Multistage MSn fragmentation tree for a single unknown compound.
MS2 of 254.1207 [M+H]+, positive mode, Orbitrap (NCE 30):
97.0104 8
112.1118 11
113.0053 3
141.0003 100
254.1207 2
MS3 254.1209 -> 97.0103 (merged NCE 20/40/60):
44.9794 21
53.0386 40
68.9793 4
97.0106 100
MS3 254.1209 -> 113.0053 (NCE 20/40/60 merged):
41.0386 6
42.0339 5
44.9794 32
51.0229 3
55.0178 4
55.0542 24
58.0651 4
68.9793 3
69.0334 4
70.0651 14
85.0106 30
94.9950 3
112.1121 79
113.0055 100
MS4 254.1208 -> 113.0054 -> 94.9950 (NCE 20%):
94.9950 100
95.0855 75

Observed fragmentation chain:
C13H20NO2S+ -(C8H15NO2)-> C5H5S+
C13H20NO2S+ -(C8H15NO)-> C5H5OS+ -(H2O)-> C5H3S+
Proposed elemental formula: C13H19NO2S. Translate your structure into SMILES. CC1CCCC(C)N1Cc1ccc(C(=O)O)s1.
